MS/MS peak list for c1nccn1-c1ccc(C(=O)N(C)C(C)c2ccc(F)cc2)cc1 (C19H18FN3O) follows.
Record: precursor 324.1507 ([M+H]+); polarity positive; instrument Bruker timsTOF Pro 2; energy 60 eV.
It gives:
**tall (> 30 %)** 144.0685 [C9H8N2+]
**medium (5–30 %)** 90.0466, 91.0544 [C7H7+], 104.0499 [C7H6N+], 116.0497 [C8H6N+], 117.0575 [C8H7N+], 118.0649 [C8H8N+], 143.0607 [C9H7N2+], 200.0818 [C11H10N3O+], 202.0976 [C11H12N3O+]
**short (≤ 5 %)** 89.0390 [C7H5+], 103.0183 [C7H3O+], 161.0713, 170.0716 [C10H8N3+], 171.0557 [C10H7N2O+], 172.0871 [C10H10N3+]
CCS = 189.5
